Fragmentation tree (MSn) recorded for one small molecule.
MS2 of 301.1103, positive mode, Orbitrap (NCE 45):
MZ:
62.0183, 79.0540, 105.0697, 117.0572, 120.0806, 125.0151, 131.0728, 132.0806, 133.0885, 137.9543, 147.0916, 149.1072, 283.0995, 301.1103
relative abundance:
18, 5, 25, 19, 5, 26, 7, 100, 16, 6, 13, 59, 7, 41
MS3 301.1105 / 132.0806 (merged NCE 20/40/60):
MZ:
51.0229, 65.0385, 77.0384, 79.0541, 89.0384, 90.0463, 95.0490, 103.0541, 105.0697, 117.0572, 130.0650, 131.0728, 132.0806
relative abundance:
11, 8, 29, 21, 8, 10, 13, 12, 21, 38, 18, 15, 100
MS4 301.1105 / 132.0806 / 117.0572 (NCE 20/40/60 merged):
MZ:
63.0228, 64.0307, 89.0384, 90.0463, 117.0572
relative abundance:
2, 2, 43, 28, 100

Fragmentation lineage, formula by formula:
C17H18ClN2O+, minus C8H8ClNO gives C9H10N+, minus CH3 gives C8H7N+
1. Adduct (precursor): [M+H]+
2. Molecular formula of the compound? C17H17ClN2O
3. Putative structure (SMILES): O=C(Cc1ccc(Cl)cc1)NCc1cncc(C2CC2)c1
4. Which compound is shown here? 2-(4-chlorophenyl)-N-[(5-cyclopropylpyridin-3-yl)methyl]acetamide
